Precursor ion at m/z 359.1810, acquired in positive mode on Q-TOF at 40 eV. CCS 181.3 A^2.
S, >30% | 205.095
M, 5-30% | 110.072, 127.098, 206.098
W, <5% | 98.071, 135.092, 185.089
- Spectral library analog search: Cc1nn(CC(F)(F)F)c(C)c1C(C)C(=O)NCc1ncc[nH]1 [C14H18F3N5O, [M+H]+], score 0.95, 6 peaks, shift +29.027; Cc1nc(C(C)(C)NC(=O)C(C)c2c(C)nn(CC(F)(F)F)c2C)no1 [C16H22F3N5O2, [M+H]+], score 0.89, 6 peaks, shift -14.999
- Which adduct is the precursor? [M+H]+
- Neutral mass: 358.1729
- Which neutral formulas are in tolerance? C14H28F2N2O4S (-0.2 ppm), C17H24F6O (+1.6 ppm), C15H21F3N6O (+2.3 ppm), C15H29F2O5P (+4.6 ppm); 64 CHNOPSFCl formulas within 10 ppm
- Provide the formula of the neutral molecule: C15H21F3N6O
- Assign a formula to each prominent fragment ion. 205.095 C9H12F3N2+, 127.098 C5H11N4+, 110.072 C5H8N3+
- Best-matching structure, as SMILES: Cc1nc(CCNC(=O)C(C)c2c(C)nn(CC(F)(F)F)c2C)n[nH]1
